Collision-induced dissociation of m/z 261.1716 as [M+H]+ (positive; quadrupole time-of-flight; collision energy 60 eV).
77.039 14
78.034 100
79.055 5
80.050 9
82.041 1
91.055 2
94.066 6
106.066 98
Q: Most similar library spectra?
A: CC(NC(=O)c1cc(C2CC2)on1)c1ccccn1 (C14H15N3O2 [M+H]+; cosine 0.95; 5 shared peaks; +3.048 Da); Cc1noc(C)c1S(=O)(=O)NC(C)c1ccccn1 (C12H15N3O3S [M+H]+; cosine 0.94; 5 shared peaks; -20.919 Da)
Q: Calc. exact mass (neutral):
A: 260.1637
Q: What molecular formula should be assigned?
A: C14H20N4O
Q: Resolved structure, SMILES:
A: CC(C)C(O)Cc1cn(C(C)c2ccccn2)nn1
